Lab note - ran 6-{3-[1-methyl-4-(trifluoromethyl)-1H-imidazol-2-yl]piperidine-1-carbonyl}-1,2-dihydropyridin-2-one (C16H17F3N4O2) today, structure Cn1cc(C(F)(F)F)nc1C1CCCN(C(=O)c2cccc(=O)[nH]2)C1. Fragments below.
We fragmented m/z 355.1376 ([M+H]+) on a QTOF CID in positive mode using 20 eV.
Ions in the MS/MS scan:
mz_values = { 242.1293, 315.1253, 335.1325, 355.1380 };
intensity_values = { 54, 370, 854, 999 };
Collision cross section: 174.7
